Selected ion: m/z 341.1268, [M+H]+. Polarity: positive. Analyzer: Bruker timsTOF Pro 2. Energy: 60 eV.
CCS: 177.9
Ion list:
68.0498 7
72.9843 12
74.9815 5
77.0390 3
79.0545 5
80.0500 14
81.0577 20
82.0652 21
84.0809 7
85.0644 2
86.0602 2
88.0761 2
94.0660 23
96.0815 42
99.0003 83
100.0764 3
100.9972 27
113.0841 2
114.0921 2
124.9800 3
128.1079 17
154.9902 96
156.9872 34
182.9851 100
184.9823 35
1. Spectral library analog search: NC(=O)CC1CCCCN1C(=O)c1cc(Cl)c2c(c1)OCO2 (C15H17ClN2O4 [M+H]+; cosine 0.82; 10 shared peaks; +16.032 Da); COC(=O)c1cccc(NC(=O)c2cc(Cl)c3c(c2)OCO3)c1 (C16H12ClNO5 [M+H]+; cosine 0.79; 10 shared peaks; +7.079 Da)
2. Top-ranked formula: C16H21ClN2O4
3. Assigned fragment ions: 182.9851 C8H4ClO3+, 154.9902 C7H4ClO2+, 99.0003 C5H4Cl+
4. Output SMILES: N1(C)CC(OC)CC1CN(C)C(=O)c1cc(Cl)c2c(c1)OCO2
5. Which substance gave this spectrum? 7-chloro-N-{[(2S,4S)-4-methoxy-1-methylpyrrolidin-2-yl]methyl}-N-methyl-1,3-dioxaindane-5-carboxamide
